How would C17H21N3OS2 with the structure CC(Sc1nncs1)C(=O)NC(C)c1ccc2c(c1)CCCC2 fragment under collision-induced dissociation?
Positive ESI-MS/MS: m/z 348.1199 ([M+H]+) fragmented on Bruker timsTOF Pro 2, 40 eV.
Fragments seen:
117.0701:29% (C9H9+); 131.0857:13% (C10H11+); 159.1174:100% (C12H15+)
Collision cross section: 188.2
